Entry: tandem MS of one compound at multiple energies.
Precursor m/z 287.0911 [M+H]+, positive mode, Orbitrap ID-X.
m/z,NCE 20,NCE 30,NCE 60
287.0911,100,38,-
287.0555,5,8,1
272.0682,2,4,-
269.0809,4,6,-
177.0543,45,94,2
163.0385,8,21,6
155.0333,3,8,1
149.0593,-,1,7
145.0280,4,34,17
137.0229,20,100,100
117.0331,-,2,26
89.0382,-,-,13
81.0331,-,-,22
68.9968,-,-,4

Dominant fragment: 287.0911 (C16H15O5+) at low energy, 137.0229 (C7H5O3+) at high energy.
{"fragments": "177.0543 C10H9O3+; 163.0385 C9H7O3+; 145.0280 C9H5O2+; 137.0229 C7H5O3+; 117.0331 C8H5O+; 89.0382 C7H5+; 81.0331 C5H5O+", "formula": "C16H14O5", "class": "Phenylpropanoids and polyketides / Linear 1,3-diarylpropanoids", "smiles": "COc1cc(C=CC(=O)c2ccc(O)cc2O)ccc1O", "name": "Homobutein", "main_family": "Fabaceae"}
